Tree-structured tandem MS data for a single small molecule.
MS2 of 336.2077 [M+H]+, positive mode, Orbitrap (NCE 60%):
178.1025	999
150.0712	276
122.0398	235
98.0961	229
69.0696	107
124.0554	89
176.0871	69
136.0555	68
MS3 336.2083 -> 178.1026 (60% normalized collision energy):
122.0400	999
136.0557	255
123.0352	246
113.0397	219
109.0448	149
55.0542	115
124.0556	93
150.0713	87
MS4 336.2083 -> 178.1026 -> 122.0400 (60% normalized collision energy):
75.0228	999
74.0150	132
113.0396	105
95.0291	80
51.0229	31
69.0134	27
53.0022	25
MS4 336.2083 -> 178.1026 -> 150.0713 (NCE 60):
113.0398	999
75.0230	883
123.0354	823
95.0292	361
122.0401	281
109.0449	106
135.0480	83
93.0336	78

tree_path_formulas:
C18H27FN3O2+ -(C7H14N2O2)-> C11H13FN+ -(C4H8)-> C7H5FN+
C18H27FN3O2+ -(C7H14N2O2)-> C11H13FN+ -(C2H4)-> C9H9FN+
Q: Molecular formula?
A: C18H26FN3O2
Q: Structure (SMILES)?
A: CC(O)C1CCN(C(=O)NC2CCCN(c3ccccc3F)C2)C1
